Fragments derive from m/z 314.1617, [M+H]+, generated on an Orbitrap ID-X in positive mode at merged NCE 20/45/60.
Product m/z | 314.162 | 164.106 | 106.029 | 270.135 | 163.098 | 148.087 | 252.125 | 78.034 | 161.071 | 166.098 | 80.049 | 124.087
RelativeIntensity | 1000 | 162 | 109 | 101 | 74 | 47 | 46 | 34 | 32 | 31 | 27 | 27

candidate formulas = C8H21ClFN9O (+0.8 ppm), C16H19N5O2 (+1.8 ppm), C12H24FNO7 (+2.4 ppm), C16H27NOS2 (+3.2 ppm), C12H27NO6S (-4.7 ppm); 13 CHNOPSFCl formulas within 5 ppm
formula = C16H19N5O2
fragments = 270.135 C14H16N5O+; 164.106 C8H12N4+; 163.098 C8H11N4+; 148.087 C8H10N3+; 106.029 C6H4NO+
smiles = Cc1nc(N2CCOCC2)nc(C)c1NC(=O)c1ccncc1
